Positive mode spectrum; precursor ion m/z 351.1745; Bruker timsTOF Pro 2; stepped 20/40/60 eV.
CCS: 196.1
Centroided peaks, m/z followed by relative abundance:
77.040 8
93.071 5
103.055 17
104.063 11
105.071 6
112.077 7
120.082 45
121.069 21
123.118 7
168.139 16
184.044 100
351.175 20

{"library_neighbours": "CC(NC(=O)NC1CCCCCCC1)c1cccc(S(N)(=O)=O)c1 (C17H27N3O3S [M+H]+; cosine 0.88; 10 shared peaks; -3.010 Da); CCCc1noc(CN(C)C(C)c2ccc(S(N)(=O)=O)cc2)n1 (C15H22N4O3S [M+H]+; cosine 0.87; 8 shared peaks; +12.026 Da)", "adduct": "[M+H]+", "formula": "C18H26N2O3S", "diagnostic_ions": "77.040 = phenyl", "smiles": "CC(C)=CC1C(C(=O)NC(C)c2ccc(S(N)(=O)=O)cc2)C1(C)C"}
